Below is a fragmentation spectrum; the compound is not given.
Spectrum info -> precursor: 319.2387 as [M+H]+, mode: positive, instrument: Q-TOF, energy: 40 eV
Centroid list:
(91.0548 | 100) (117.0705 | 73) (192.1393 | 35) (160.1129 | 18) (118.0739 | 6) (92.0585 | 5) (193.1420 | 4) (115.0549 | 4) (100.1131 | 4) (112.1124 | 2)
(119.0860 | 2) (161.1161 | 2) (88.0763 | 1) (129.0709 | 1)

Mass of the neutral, [M+H]+ basis: 319.2387 - 1.0073 = 318.2314 Da
Searched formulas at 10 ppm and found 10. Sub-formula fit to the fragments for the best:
C16H31FN2O3 -1.4 ppm, 3%
C19H30N2O2 +2.2 ppm, 94%
C16H34N2O2S -8.4 ppm, 3%
In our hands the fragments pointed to C19H30N2O2: +2.2 ppm, RDBE 6.
Interpreting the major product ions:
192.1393 C12H18NO+, loss of C7H13NO
160.1129 C11H14N+, loss of C8H17NO2
117.0705 C9H9+, loss of C10H22N2O2
115.0549 C9H7+, loss of C10H24N2O2
100.1131 C6H14N+, loss of C13H17NO2
91.0548 C7H7+, loss of C12H24N2O2; benzyl/tropylium
The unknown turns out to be N-cyclohexyl-2-[(1-methoxy-3-phenylpropan-2-yl)(methyl)amino]acetamide; its formula is C19H30N2O2 and its SMILES is COCC(Cc1ccccc1)N(C)CC(=O)NC1CCCCC1.
